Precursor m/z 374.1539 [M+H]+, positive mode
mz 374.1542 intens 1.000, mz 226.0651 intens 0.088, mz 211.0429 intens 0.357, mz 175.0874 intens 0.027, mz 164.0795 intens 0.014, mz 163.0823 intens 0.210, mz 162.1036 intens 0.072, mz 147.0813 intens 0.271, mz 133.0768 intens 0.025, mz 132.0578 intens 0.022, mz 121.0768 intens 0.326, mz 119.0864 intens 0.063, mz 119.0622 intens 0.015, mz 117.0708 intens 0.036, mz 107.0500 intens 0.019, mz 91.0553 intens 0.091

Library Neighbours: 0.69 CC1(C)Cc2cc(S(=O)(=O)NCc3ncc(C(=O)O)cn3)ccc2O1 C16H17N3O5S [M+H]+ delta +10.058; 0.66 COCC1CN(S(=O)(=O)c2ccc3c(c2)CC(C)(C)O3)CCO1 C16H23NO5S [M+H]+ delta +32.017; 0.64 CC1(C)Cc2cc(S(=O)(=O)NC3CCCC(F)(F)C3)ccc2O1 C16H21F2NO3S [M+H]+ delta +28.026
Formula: C19H23N3O3S
Fragments: 211.0429 C10H11O3S+; 162.1036 C9H12N3+; 147.0813 C10H11O+; 121.0768 C7H9N2+; 91.0553 C7H7+
Smiles: CC1(C)Cc2cc(S(=O)(=O)N3CCC(c4ccncn4)CC3)ccc2O1
Instrument: Bruker timsTOF Pro 2
Collision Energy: 20/40/60 eV combined
Ccs: 191.4
